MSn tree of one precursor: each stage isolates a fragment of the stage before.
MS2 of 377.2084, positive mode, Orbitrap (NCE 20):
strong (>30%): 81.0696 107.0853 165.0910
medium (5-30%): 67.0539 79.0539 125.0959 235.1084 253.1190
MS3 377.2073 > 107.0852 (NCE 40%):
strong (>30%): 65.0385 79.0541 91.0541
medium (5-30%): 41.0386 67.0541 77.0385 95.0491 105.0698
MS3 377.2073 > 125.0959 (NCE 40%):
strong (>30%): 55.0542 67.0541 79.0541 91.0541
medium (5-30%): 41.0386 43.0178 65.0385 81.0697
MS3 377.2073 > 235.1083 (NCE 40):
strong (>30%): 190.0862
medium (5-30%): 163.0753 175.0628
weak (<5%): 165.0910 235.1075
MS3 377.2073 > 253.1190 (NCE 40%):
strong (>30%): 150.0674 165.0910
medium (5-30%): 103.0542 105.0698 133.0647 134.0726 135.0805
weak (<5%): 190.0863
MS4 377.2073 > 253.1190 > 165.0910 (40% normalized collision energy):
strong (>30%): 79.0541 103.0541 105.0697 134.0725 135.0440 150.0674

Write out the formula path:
C20H29N2O5+ -(C12H18N2O5)-> C8H11+
C20H29N2O5+ -(C12H16N2O4)-> C8H13O+
C20H29N2O5+ -(C8H14O2)-> C12H15N2O3+
C20H29N2O5+ -(C8H12O)-> C12H17N2O4+ -(C2H4N2O2)-> C10H13O2+
ADDUCT: [M+H]+
FORMULA: C20H28N2O5
SMILES: COc1ccc(CCNC(=O)C(=O)NC2CC3(COC(C)C3)C2)cc1OC
